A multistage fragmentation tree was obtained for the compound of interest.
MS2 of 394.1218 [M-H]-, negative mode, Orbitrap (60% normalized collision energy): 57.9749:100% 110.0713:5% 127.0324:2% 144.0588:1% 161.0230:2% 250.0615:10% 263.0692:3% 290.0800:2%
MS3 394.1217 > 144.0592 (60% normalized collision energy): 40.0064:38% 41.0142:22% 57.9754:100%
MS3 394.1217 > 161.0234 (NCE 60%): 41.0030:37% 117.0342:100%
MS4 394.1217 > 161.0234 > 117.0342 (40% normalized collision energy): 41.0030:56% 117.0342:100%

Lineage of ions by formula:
C21H20N3O3S- -(C16H10O3)-> C5H10N3S-
C21H20N3O3S- -(C12H15N3S)-> C9H5O3- -(CO2)-> C8H5O-
{"formula": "C21H21N3O3S", "smiles": "c12ccccc1oc(=O)c(C(CC(CC)=NNC(N)=S)c1ccccc1)c2O"}
